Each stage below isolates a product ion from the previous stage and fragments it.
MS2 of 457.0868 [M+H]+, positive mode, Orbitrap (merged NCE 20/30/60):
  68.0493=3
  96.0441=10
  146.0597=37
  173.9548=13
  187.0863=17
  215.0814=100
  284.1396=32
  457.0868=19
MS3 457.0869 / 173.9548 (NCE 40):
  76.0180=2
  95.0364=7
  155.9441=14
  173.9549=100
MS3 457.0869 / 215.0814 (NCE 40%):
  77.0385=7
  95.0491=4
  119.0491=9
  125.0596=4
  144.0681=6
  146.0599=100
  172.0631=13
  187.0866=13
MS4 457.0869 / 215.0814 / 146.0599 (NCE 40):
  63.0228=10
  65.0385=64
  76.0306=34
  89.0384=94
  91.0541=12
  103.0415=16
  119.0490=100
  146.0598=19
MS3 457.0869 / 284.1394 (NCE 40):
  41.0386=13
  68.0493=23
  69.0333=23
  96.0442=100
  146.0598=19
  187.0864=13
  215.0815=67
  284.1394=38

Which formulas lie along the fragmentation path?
C21H22BrN4O3+, minus C16H17N3O2 gives C5H5BrNO+
C21H22BrN4O3+, minus C9H11BrN2O gives C12H11N2O2+, minus C3H3NO gives C9H8NO+
C21H22BrN4O3+, minus C5H4BrNO gives C16H18N3O2+
From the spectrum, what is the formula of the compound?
C21H21BrN4O3
Propose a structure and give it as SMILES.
COc1cccc(-c2cc(C(=O)N3CCC(Oc4ncccc4Br)C3)n(C)n2)c1
